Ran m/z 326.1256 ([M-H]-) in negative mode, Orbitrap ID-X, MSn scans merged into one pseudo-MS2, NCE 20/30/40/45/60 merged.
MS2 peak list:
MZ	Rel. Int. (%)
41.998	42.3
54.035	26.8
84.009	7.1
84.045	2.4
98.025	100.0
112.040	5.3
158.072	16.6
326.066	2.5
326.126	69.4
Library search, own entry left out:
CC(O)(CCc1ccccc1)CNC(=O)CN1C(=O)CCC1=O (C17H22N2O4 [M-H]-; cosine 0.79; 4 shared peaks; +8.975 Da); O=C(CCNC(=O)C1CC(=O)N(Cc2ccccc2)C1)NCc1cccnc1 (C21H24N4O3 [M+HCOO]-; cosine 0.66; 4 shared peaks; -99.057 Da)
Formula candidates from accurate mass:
C8H18F5N5O3 (-0.3 ppm), C16H17N5O3 (-0.8 ppm), C10H18N9O2P (+2.4 ppm), C10H23Cl2N7O (-3.8 ppm); 21 CHNOPSFCl formulas within 5 ppm
Molecular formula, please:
C16H17N5O3
For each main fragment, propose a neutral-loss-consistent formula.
98.025 C4H4NO2-; 54.035 C3H4N-; 41.998 CNO-
Present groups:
amide; imide; pyridine; pyrazole
Annotation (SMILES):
Cn1nc(-c2cccnc2)cc1CNC(=O)CN1C(=O)CCC1=O
